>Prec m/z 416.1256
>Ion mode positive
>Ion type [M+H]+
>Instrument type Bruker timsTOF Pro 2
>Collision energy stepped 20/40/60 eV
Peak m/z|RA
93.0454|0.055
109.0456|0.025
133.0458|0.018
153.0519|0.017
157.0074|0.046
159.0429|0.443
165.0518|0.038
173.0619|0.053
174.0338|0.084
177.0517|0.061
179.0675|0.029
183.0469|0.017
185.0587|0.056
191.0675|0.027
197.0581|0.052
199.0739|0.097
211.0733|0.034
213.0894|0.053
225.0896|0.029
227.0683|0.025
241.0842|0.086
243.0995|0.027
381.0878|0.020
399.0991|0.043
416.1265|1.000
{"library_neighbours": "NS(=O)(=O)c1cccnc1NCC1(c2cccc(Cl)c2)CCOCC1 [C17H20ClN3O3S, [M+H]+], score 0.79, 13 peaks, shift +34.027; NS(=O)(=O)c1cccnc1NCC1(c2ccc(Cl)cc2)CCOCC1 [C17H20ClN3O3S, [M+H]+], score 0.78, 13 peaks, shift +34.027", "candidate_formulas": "C18H20F3N3O3S (+1.4 ppm), C10H25ClF3N7OS2 (-4.7 ppm), C20H21ClF3NO3 (+5.1 ppm), C28H17NO3 (-6.1 ppm); 184 CHNOPSFCl formulas within 10 ppm", "formula": "C18H20F3N3O3S", "precursor_ion": "C18H21F3N3O3S+", "smiles": "NS(=O)(=O)c1cccnc1NCC1(c2cccc(C(F)(F)F)c2)CCOCC1"}
